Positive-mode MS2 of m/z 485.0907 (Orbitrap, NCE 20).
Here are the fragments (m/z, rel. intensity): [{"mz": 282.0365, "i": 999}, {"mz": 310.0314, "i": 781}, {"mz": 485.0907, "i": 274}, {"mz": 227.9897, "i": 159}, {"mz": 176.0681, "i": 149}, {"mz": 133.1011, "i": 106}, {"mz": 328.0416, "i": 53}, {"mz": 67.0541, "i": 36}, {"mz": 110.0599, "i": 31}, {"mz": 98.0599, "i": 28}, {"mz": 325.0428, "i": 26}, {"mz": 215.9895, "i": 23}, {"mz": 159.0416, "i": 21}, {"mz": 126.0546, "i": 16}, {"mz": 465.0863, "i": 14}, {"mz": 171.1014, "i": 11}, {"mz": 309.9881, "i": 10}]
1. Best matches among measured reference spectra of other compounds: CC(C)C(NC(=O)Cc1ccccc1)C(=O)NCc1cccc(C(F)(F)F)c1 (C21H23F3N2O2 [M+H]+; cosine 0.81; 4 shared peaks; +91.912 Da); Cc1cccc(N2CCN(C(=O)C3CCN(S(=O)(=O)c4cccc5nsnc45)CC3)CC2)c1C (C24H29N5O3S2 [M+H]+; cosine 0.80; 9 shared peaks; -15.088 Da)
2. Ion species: [M+H]+
3. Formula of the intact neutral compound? C20H19F3N4O3S2
4. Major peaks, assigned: 310.0314 C12H12N3O3S2+; 282.0365 C11H12N3O2S2+; 227.9897 C7H6N3O2S2+; 176.0681 C8H9F3N+; 67.0541 C5H7+
5. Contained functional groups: amide, sulfonamide, benzene ring, piperidine, trifluoromethyl
6. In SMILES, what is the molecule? c1cc(CNC(=O)C2CCN(S(=O)(=O)c3cccc4nsnc34)CC2)cc(C(F)(F)F)c1
